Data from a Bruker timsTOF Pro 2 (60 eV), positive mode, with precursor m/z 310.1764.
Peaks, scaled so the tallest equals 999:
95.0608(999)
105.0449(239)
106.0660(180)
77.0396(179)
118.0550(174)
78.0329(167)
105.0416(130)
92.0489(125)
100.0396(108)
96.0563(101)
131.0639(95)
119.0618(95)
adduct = [M+H]+
neutral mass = 309.1689
formula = C15H23N3O4
smiles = COCCn1cc(C2C(C(=O)O)CC(=O)N2C(C)(C)C)cn1
